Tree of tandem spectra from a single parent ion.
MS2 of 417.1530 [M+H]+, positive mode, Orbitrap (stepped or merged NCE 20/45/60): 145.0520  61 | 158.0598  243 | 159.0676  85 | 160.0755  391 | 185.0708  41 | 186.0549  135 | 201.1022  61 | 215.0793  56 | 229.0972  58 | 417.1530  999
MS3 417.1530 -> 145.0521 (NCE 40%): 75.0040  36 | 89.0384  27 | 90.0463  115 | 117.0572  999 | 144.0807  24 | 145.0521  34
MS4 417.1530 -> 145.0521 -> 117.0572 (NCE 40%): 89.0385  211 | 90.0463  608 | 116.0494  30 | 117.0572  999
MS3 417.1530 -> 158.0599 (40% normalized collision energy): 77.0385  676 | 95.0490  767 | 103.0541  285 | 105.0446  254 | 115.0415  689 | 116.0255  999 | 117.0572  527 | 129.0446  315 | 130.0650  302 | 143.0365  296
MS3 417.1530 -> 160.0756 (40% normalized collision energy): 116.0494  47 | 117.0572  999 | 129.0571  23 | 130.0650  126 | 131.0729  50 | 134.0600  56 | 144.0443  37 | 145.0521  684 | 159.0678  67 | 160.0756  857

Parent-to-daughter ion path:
C21H20F3N4O2+ -(C11H12F3N3O)-> C10H8NO+
C21H20F3N4O2+ -(C11H10F3N3O)-> C10H10NO+
Formula	C21H19F3N4O2
Smiles	COc1ccc2nccc(C(=O)N3CCN(c4ccc(C(F)(F)F)cn4)CC3)c2c1
